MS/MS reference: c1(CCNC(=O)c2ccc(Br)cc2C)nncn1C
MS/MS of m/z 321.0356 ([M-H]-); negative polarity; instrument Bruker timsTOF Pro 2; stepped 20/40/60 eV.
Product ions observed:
78.919[32];81.033[48];96.056[15]
211.971[33];321.036[100]
Collision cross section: 168.9
